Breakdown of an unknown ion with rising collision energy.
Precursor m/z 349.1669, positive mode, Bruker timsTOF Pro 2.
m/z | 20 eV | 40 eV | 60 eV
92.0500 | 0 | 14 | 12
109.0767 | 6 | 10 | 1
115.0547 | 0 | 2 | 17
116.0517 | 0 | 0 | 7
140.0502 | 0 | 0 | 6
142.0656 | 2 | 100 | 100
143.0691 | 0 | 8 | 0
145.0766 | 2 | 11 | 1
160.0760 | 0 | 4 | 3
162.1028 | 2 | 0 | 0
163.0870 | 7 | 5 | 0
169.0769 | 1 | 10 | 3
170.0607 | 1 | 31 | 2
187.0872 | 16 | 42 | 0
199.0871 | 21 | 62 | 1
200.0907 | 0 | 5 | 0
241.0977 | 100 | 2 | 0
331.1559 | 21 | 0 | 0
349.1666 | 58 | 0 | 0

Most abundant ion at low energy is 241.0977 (C14H13N2O2+); at high energy it is 142.0656 (C10H8N+).
Which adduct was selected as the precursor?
[M+H]+
List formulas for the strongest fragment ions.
331.1559 C20H19N4O+, 241.0977 C14H13N2O2+, 199.0871 C12H11N2O+, 187.0872 C11H11N2O+, 170.0607 C11H8NO+, 169.0769 C11H9N2+, 145.0766 C9H9N2+, 142.0656 C10H8N+
Deduce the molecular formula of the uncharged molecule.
C20H20N4O2
Best-matching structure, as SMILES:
c1ccc(CNC(=O)CCNC(=O)c2cc(C)c3ccccc3n2)nc1
Putative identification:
3-[(4-methylquinolin-2-yl)formamido]-N-[(pyridin-2-yl)methyl]propanamide
